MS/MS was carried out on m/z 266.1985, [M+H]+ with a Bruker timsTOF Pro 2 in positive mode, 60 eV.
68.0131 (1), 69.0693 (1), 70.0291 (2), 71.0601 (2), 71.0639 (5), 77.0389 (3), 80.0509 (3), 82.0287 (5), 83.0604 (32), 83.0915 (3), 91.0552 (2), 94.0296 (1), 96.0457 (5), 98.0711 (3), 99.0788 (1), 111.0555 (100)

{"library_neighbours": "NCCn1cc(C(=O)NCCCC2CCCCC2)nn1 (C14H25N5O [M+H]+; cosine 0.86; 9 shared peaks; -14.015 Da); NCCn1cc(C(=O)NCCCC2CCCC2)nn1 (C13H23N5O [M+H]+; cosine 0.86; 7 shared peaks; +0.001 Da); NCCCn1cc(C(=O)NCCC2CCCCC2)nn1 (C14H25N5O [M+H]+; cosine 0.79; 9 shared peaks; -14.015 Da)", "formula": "C13H23N5O", "fragments": "96.0457 C5H6NO+; 82.0287 C4H4NO+", "groups": "amide, primary amine", "name": "1-(2-aminoethyl)-N-(2-cyclohexylethyl)-1H-1,2,3-triazole-4-carboxamide", "smiles": "NCCn1cc(C(=O)NCCC2CCCCC2)nn1"}
